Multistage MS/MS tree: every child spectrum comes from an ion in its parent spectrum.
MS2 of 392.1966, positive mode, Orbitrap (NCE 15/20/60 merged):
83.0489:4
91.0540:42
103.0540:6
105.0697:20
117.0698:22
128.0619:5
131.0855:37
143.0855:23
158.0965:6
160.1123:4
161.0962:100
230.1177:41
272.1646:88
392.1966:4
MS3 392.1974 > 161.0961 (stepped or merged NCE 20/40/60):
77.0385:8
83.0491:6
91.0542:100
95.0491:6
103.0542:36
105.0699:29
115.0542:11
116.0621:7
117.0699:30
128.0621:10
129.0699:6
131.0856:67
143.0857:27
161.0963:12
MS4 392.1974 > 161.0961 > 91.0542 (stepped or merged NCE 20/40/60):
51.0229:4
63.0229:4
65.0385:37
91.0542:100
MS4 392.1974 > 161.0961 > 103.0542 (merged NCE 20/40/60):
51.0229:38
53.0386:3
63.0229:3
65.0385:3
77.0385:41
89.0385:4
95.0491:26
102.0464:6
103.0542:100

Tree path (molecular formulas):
C23H26N3O3+ -(C12H13N3O2)-> C11H13O+ -(C4H6O)-> C7H7+
C23H26N3O3+ -(C12H13N3O2)-> C11H13O+ -(C3H6O)-> C8H7+
1. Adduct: [M+H]+
2. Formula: C23H25N3O3
3. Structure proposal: O1CCC(C(=O)N2CCC(Oc3ncccc3C#N)CC2)(c2ccccc2)CC1
